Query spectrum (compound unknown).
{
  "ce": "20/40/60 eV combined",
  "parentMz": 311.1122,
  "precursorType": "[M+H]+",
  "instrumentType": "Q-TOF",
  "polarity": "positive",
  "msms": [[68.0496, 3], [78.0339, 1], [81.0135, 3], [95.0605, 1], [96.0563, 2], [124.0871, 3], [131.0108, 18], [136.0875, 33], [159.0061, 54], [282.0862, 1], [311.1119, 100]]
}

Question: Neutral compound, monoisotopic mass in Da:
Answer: 310.1041
Question: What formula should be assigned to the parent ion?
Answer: C14H14F3N4O+
Question: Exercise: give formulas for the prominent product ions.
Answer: 159.0061 C7H2F3O+, 136.0875 C7H10N3+, 131.0108 C6H2F3+
Question: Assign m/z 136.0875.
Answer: C7H10N3+
Question: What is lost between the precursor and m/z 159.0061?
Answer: C7H12N4
Question: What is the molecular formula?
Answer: C14H13F3N4O
Question: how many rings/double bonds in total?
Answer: 9
Question: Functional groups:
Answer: amide; benzene ring; aryl fluoride
Question: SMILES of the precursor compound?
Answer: Cc1nnc(CNC(=O)c2cc(F)c(F)cc2F)n1C1CC1
Question: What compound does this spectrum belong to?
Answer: N-[(4-cyclopropyl-5-methyl-4H-1,2,4-triazol-3-yl)methyl]-2,4,5-trifluorobenzamide
